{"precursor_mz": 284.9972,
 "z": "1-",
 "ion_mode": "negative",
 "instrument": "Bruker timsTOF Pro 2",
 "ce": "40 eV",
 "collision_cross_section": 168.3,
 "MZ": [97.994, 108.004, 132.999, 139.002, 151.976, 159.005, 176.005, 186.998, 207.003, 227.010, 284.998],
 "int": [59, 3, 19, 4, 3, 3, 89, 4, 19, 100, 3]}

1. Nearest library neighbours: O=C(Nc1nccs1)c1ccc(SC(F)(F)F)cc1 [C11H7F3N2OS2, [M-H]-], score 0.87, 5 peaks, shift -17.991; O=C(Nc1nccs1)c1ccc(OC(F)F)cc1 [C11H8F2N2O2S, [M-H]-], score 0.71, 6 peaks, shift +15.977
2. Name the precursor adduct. [M-H]-
3. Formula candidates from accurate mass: C11H8F2N2OS2 (-0.5 ppm), C7H9Cl2FN4O3 (+3.2 ppm), C13H9ClF2OS (+4.9 ppm), C11H11O5PS (-7.0 ppm), C10H16Cl2OS2 (+8.8 ppm); 58 CHNOPSFCl formulas within 10 ppm
4. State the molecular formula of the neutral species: C11H8F2N2OS2
5. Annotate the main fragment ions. 139.002 C7H4FS-, 132.999 C7H3NS-, 97.994 C3H2N2S-
6. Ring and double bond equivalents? 8
7. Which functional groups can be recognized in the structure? amide; thioether; benzene ring; thiazole
8. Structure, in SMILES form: O=C(Nc1nccs1)c1ccc(SC(F)F)cc1
